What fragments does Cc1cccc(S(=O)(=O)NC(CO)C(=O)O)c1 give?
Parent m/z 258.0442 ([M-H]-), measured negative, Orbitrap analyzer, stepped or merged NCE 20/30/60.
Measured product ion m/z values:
63.962=35
72.009=4
91.055=7
106.066=2
107.050=3
155.016=100
196.043=7
258.043=22
